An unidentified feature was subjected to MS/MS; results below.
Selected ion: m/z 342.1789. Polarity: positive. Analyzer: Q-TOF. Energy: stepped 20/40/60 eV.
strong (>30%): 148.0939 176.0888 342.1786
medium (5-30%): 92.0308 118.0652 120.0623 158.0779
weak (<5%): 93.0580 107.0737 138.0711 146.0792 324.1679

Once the [M+H]+ adduct is accounted for, M = 342.1789 - 1.0073 = 341.1716 Da.
Taking C17H22F3N3O from the 40 candidates at 10 ppm (+0.4 ppm error, RDBE 7).
Key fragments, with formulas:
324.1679 C17H21F3N3+, loss of water (H2O)
176.0888 C8H12F2NO+, loss of C9H11FN2
158.0779 C8H10F2N+, loss of C9H13FN2O
148.0939 C7H12F2N+, loss of C10H11FN2O
120.0623 C5H8F2N+, loss of C12H15FN2O
118.0652 C8H8N+, loss of C9H15F3N2O
92.0308 C3H4F2N+, loss of C14H19FN2O
Substructures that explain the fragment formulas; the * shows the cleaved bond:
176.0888 *C(=O)C1CCN(CC(F)F)CC1
148.0939 *C1CCN(CC(F)F)CC1
Identification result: N-[2-(cyclopropylamino)-4-fluorophenyl]-1-(2,2-difluoroethyl)piperidine-4-carboxamide (C17H22F3N3O) with SMILES O=C(Nc1ccc(F)cc1NC1CC1)C1CCN(CC(F)F)CC1.
